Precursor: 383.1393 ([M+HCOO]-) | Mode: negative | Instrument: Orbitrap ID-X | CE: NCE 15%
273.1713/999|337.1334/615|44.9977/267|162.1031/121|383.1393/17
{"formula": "C15H22N4O3S", "smiles": "Cc1cc2c(cc1NC(=O)NC1CCCC1)N(C)S(=O)(=O)N2C"}
